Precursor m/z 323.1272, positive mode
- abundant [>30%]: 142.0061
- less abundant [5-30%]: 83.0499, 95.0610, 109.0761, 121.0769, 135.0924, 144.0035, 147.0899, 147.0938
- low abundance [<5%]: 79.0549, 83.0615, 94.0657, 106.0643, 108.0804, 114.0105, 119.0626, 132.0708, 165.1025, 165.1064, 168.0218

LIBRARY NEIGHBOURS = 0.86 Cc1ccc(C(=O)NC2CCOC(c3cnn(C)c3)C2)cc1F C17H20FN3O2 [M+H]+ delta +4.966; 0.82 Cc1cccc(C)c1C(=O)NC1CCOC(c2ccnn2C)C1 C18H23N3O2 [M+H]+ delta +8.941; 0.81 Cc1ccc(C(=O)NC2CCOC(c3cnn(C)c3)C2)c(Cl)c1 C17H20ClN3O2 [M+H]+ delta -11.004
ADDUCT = [M+H]+
FORMULA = C15H19ClN4O2
FRAGMENTS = 142.0061 C6H5ClNO+; 135.0924 C8H11N2+; 121.0769 C7H9N2+; 109.0761 C6H9N2+; 95.0610 C5H7N2+
GROUPS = amide, pyrazole, aryl chloride
SMILES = Cn1cc(C2CC(NC(=O)c3cc(Cl)cn3C)CCO2)cn1
INSTRUMENT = Bruker timsTOF Pro 2
COLLISION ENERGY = 40 eV
CCS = 185.4
